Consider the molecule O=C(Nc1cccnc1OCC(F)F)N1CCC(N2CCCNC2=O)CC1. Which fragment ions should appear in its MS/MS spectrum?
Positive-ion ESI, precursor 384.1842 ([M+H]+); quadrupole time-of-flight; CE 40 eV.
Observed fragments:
High (above 30% of base peak): 101.0717, 139.0871, 210.1244. Mid (5-30%): 167.1183, 182.0929. Low (below 5%): 84.0814, 110.0612, 201.0481.
CCS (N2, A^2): 185.1
